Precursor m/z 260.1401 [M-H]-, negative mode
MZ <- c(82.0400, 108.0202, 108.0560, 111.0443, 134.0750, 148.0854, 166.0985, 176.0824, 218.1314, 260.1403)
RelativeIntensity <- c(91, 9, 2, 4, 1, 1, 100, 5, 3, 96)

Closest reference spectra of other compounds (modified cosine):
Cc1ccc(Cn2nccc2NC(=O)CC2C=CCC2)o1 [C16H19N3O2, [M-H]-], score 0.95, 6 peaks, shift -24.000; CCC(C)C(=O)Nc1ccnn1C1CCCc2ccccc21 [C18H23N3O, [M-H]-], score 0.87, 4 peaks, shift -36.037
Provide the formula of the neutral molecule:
C14H19N3O2
Precursor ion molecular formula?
C14H18N3O2-
Fragment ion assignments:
218.1314 C12H16N3O-, 176.0824 C9H10N3O-, 166.0985 C8H12N3O-, 108.0202 C4H2N3O-, 82.0400 C3H4N3-
Top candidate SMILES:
o1c(C)ccc1Cn1nccc1NC(=O)CC(C)C
Instrument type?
Bruker timsTOF Pro 2
Collision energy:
stepped 20/40/60 eV
Collision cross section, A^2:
177.8
